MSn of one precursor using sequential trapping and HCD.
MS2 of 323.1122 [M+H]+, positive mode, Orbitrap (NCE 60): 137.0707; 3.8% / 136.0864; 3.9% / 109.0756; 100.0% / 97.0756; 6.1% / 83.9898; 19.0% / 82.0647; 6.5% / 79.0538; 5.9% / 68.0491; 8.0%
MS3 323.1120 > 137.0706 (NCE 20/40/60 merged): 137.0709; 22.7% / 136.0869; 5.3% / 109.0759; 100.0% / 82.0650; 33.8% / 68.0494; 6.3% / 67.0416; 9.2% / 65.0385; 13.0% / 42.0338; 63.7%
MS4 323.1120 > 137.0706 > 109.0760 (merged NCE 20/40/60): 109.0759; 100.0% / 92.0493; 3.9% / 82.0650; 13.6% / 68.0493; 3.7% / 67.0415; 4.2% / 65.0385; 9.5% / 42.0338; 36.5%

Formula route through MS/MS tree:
C12H15F4N4O2+ -(C5H6F4N2O)-> C7H9N2O+ -(CO)-> C6H9N2+
What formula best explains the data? C12H14F4N4O2. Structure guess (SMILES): OC1(C(F)F)CC(C(F)F)=NN1C(=O)Cn1nc(C)cc1C. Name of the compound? 3,5-bis(difluoromethyl)-1-[(3,5-dimethyl-1H-pyrazol-1-yl)acetyl]-4,5-dihydro-1H-pyrazol-5-ol.
